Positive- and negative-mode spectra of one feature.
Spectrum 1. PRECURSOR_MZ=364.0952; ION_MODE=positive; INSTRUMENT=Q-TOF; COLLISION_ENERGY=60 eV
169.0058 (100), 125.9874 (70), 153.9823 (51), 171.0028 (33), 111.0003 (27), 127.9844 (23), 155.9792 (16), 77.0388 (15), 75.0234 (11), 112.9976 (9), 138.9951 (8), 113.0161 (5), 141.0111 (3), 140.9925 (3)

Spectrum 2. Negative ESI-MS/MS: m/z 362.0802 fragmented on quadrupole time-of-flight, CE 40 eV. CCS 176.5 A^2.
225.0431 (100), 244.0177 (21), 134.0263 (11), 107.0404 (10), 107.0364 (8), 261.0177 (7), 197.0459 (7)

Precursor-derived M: 363.0879 from 364.0952 as [M+H]+, 363.0875 from 362.0802 as [M-H]-.
Question: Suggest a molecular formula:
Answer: C18H18ClNO5
Question: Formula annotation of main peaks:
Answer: from the [M-H]- precursor, 244.0177 C13H7ClNO2-, 225.0431 C13H7NO3-, 134.0263 C7H4NO2-
Question: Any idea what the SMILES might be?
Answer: COc1cccc(Cl)c1C(=O)Nc1ccc(OCCCC(=O)O)cc1
Question: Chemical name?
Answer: 4-[4-(2-chloro-6-methoxybenzamido)phenoxy]butanoic acid
